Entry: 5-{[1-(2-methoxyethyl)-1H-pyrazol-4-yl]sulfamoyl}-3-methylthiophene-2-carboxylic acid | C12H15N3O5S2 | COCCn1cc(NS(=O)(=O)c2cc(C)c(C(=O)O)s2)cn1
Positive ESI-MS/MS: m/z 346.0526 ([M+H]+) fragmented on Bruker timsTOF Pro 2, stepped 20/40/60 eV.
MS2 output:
major [over 30%]: 140.0826 [C6H10N3O+] 222.0840 346.0531 [C12H16N3O5S2+] | moderate [5 to 30%]: 86.0601 96.0559 [C4H6N3+] 129.0448 248.1004 328.0443 [C12H14N3O4S2+]
Ion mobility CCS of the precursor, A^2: 180.3
